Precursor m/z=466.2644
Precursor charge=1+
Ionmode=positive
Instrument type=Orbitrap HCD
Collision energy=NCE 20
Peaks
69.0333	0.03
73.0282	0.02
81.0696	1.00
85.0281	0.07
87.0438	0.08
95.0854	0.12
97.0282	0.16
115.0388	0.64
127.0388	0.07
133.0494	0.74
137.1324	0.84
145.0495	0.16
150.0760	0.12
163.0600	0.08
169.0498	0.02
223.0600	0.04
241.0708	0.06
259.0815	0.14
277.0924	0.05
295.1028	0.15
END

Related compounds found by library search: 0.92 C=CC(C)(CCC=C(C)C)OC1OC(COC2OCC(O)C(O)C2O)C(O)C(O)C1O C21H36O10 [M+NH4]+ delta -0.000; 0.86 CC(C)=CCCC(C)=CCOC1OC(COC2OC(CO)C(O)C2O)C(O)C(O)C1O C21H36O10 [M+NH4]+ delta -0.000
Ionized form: [M+NH4]+
Which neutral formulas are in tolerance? C21H36O10 (-0.6 ppm), C26H32N4OS (+2.0 ppm), C18H28N10O4 (+2.4 ppm), C23H30F2N4O3 (+4.4 ppm); 69 CHNOPSFCl formulas within 5 ppm
MolecularFormula: C21H36O10
Class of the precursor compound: Prenol lipids / Terpene glycosides
From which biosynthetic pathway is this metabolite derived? Terpenoids > Monoterpenoids > Acyclic monoterpenoids
What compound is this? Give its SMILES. CC(C)=CCCC(C)=CCOC1OC(COC2OCC(O)(CO)C2O)C(O)C(O)C1O
Occurrence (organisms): Hypoxis obtusa, Hypoxis acuminata
